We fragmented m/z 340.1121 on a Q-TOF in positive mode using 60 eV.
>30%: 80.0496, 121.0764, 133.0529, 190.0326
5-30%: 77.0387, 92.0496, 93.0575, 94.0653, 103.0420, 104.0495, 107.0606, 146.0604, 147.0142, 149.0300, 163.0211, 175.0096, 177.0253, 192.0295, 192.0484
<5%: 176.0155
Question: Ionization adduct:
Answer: [M+H]+
Question: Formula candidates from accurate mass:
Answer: C18H17N3O2S (+2.0 ppm), C10H13N9O5 (+2.5 ppm), C12H19ClF5NO2 (+7.0 ppm), C14H13N9S (+9.9 ppm); 73 CHNOPSFCl formulas within 10 ppm
Question: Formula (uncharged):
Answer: C18H17N3O2S
Question: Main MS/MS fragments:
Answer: 190.0326 C10H8NOS+; 133.0529 C8H7NO+; 121.0764 C7H9N2+; 107.0606 C6H7N2+; 104.0495 C7H6N+; 94.0653 C6H8N+; 93.0575 C6H7N+; 80.0496 C5H6N+
Question: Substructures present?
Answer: amide; methoxy; benzene ring; pyridine; thiazole
Question: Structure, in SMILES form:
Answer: COc1ccc(-c2ncc(C(=O)N(C)Cc3ccncc3)s2)cc1
